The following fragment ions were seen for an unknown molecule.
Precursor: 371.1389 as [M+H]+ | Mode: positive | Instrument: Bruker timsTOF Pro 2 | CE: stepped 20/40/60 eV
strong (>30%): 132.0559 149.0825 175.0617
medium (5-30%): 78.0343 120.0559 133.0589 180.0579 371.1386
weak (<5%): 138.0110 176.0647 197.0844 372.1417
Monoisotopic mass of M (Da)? 370.1309
What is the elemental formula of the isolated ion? C18H20ClN6O+
Peak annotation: 175.0617 C8H7N4O+; 149.0825 C7H9N4+; 132.0559 C7H6N3+
Suggest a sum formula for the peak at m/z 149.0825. C7H9N4+
Interpret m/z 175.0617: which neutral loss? C10H13ClN2
Q: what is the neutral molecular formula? C18H19ClN6O
Degree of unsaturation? 12
Present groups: aniline nitrogen, urea, benzene ring, pyridine, pyrrolidine, aryl chloride
Write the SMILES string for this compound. O=C(NCc1nnc2ccccn12)NC1CCN(c2cccc(Cl)c2)C1
